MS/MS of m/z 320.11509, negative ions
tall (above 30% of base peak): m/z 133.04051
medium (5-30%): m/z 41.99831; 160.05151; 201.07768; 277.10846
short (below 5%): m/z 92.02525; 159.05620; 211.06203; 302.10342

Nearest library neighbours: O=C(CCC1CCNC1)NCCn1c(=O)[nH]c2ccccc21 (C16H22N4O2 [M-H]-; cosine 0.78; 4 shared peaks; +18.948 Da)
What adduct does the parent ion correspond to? [M-H]-
Monoisotopic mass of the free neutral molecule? 321.1226
MolecularFormula: C17H15N5O2
Which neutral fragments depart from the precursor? H2O (water) to 302.10342, CHNO (isocyanic acid) to 277.10846
Identify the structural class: Benzenoids > Benzene and substituted derivatives > Benzoic acids and derivatives
Candidate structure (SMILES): NC(=O)c1ccccc1Nc1ccnc(Nc2cccc(O)c2)n1
MS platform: Orbitrap ID-X
Which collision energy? NCE 45%
